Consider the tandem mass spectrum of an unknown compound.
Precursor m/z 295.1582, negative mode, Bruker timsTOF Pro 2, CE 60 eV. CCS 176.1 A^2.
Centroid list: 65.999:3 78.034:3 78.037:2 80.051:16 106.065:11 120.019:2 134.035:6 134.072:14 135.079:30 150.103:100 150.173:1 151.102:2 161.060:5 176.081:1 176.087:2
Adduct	[M-H]-
Precursor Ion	C14H20FN4O2-
Formula	C14H21FN4O2
Rdbe	6
Smiles	CC(C)(C)c1ccc(NC(=O)N2CCC(F)(CO)C2)nn1
Name	N-(6-tert-butylpyridazin-3-yl)-3-fluoro-3-(hydroxymethyl)pyrrolidine-1-carboxamide
